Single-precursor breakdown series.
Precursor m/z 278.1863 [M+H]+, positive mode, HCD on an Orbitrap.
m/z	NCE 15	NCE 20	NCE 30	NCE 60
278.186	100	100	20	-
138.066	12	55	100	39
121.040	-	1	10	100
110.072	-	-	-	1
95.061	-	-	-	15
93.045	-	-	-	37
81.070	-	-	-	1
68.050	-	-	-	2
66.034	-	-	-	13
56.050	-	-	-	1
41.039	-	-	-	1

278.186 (C15H24N3O2+) is most intense at low collision energy but is overtaken by 121.040 (C6H5N2O+) at high collision energy.
Question: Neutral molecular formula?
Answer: C15H23N3O2
Question: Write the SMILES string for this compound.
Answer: C1(CO)(NC(=O)c2ccnnc2C)CCCCCCC1
